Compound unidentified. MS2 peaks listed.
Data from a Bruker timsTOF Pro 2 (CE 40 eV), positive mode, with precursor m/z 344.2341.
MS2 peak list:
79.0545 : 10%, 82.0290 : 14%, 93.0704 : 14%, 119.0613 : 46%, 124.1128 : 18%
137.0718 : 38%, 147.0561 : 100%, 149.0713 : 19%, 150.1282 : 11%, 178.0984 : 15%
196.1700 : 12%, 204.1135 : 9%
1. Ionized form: [M+H]+
2. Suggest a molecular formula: C20H29N3O2
3. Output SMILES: CCOC1CC(N(C)C(=O)c2cnc(C3CC3)nc2)C12CCCCC2
